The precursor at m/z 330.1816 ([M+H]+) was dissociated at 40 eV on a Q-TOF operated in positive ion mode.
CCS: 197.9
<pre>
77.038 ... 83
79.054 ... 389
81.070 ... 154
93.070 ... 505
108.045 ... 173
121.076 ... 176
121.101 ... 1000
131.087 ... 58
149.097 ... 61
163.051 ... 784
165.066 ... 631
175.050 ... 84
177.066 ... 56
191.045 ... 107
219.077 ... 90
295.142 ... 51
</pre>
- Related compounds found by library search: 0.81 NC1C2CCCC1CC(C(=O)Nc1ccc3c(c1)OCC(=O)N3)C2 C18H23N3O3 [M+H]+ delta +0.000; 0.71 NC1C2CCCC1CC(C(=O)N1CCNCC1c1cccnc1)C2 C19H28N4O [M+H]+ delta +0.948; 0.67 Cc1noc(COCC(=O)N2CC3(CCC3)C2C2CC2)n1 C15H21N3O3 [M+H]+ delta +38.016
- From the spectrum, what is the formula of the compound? C18H23N3O3
- Annotate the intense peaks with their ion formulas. 165.066 C8H9N2O2+, 163.051 C8H7N2O2+, 121.101 C9H13+, 93.070 C7H9+, 79.054 C6H7+
- Best-matching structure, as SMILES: Cn1c(=O)oc2ccc(NC(=O)C3CC4CCCC(C3)C4N)cc21
